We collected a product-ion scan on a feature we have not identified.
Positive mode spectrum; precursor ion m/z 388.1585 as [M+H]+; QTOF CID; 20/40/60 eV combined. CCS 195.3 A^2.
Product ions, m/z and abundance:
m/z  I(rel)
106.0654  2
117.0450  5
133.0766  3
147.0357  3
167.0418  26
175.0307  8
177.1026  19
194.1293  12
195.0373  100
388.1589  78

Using [M+H]+, the arithmetic 388.1585 - 1.0073 gives 387.1512 Da for M.
Mass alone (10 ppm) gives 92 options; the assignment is C19H19F2N5O2, error +1.4 ppm, RDBE 12.
Candidate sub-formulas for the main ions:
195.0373 C9H5F2N2O+, loss of C10H15N3O
194.1293 C10H16N3O+, loss of C9H4F2N2O
177.1026 C10H13N2O+, loss of C9H7F2N3O
175.0307 C9H4FN2O+, loss of C10H16FN3O
167.0418 C8H5F2N2+, loss of C11H15N3O2
147.0357 C8H4FN2+, loss of C11H16FN3O2
117.0450 C7H5N2+, loss of C12H15F2N3O2
Matched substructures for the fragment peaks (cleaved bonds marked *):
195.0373 *C(=O)c1ccc2[nH]c(C(F)F)nc2c1
194.1293 *NCc1cccc(N2CCOCC2)n1
177.1026 *Cc1cccc(N2CCOCC2)n1
167.0418 *c1ccc2[nH]c(C(F)F)nc2c1
The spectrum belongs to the C19H19F2N5O2 compound O=C(NCc1cccc(N2CCOCC2)n1)c1ccc2[nH]c(C(F)F)nc2c1.
